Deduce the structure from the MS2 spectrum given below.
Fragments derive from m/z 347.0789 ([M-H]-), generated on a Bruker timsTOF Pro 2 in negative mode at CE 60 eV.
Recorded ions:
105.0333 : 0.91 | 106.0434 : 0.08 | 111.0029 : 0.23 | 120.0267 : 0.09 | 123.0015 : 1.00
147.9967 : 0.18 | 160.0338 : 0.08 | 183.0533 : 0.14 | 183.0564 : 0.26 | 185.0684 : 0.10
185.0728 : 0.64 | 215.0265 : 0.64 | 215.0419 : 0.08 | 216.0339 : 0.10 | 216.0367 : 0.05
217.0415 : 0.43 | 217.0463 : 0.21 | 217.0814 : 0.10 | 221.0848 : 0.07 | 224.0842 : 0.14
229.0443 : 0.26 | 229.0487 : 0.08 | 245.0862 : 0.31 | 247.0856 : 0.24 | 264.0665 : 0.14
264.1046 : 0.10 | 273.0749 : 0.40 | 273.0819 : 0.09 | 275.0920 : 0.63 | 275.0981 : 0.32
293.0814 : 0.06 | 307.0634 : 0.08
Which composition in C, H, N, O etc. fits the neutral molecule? C16H14F2N4OS. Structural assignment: Cc1c(-c2ccccc2)[nH]c(SCc2nccn2C(F)F)nc1=O. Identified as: 2-({[1-(difluoromethyl)-1H-imidazol-2-yl]methyl}sulfanyl)-5-methyl-6-phenyl-1,4-dihydropyrimidin-4-one.
